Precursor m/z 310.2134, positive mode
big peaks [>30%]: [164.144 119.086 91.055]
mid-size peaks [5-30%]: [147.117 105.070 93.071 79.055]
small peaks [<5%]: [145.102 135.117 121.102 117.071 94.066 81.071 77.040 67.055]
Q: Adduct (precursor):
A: [M+H]+
Q: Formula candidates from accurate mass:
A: C9H27N9OS (+0.6 ppm), C16H27N3O3 (+2.9 ppm), C10H28N7O2P (+6.2 ppm); 14 CHNOPSFCl formulas within 10 ppm
Q: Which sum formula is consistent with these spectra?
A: C16H27N3O3
Q: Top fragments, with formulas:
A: 164.144 C11H18N+, 119.086 C9H11+, 105.070 C8H9+
Q: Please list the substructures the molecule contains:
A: alcohol, primary amine, urea
Q: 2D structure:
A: NC1(CNC(=O)NC2COCC2O)C2CC3CC(C2)CC1C3
Q: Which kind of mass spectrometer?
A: Bruker timsTOF Pro 2
Q: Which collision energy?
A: 60 eV
Q: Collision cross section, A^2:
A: 175.1
